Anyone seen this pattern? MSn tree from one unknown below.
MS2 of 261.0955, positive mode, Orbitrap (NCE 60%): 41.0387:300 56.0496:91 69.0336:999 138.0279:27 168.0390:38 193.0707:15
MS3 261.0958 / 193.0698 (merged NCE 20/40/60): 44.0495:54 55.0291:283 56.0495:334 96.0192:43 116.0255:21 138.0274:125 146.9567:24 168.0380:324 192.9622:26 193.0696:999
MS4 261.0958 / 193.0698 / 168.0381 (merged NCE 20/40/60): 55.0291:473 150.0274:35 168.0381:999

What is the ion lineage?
C10H12F3N4O+, minus C4H4O gives C6H8F3N4+
ADDUCT: [M+H]+
FORMULA: C10H11F3N4O
SMILES: O=C(C1CC1)N1CCn2c(nnc2C(F)(F)F)C1
